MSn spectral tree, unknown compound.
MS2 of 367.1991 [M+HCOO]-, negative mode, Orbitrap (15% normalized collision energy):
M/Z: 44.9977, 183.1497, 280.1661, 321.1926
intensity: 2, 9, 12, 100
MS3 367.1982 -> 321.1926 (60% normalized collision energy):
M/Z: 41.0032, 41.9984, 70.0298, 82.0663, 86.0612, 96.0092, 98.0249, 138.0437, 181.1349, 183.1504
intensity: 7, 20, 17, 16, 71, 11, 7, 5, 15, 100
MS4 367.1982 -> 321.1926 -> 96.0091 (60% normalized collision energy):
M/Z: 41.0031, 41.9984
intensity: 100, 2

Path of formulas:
C17H27N4O5- -(CH2O2)-> C16H25N4O3-
FORMULA	C16H26N4O3
SMILES	Cc1noc(C)c1NC(=O)N1CCCC(CNC(=O)C(C)C)C1
